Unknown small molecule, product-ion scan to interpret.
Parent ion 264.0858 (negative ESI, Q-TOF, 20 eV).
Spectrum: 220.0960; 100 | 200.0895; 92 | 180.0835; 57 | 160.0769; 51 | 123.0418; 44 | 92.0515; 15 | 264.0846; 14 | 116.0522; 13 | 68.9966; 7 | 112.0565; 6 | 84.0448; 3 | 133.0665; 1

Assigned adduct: [M-H]-. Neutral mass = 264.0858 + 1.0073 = 265.0931 Da.
Formula: C11H14F3NO3, +1.9 ppm, RDBE 4 (one of 18 candidates at 10 ppm).
What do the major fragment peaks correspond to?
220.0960 C10H13F3NO-, loss of carbon dioxide (CO2)
200.0895 C10H12F2NO-, loss of CHFO2
180.0835 C10H11FNO-, loss of CH2F2O2
160.0769 C10H10NO-, loss of CH3F3O2
123.0418 C5H6F3-, loss of C6H7NO3
The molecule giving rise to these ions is O=C(O)C1(C(=O)N2CCCC(C(F)(F)F)C2)CC1 (C11H14F3NO3).
